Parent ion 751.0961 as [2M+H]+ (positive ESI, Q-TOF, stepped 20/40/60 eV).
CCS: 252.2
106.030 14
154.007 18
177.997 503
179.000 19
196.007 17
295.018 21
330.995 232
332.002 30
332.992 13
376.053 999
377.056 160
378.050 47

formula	C17H14ClN3O3S
smiles	CN(C)C(=O)c1ccc(Cl)c(NC(=O)c2csc(-c3ccco3)n2)c1
